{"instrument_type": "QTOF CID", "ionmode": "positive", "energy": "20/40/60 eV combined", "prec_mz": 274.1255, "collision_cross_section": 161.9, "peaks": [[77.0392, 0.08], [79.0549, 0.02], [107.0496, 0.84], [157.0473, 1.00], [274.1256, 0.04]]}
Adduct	[M+H]+
Neutral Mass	273.1176
Precursor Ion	C13H18F2NO3+
Fragments	157.0473 C8H7F2O+; 107.0496 C7H7O+
Diagnostic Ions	107.0496 = hydroxybenzyl
Formula	C13H17F2NO3
Rdbe	5
Groups	alcohol, tertiary amine, benzene ring
Smiles	CN(Cc1ccc(OC(F)F)cc1)C1COCC1O
